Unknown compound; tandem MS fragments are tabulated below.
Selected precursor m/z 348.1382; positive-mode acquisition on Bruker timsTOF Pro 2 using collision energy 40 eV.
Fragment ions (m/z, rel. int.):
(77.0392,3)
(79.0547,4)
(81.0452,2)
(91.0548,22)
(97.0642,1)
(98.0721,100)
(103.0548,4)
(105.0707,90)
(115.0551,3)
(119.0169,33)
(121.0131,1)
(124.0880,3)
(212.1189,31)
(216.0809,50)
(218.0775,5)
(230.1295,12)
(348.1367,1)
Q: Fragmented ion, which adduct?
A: [M+H]+
Q: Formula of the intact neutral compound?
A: C17H21N3O3S
Q: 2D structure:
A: Cc1cc(NC(=O)CCc2ccccc2)n(C2CCS(=O)(=O)C2)n1
